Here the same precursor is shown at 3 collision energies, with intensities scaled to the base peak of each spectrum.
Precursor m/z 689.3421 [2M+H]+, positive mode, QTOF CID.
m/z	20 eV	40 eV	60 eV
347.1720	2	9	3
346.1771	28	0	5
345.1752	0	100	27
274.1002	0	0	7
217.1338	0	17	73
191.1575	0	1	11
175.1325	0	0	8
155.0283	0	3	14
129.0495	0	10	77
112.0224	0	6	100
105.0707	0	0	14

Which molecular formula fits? C18H24N4OS
2D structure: CC(NC(=O)NCc1cccc(CN2CCCC2)c1)c1nccs1
